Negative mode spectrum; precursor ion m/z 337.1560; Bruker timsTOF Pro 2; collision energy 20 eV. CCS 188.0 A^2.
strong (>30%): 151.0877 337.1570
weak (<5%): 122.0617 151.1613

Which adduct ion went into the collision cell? [M-H]-
What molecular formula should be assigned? C20H22N2O3
Which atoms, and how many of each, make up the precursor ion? C20H21N2O3-
MS2 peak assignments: 151.0877 C8H11N2O-
Functional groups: amide, benzene ring, pyridine, furan
Propose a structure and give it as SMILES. Cc1cc2occ(CC(=O)NCc3[nH]cc(C)c(=O)c3C)c2cc1C
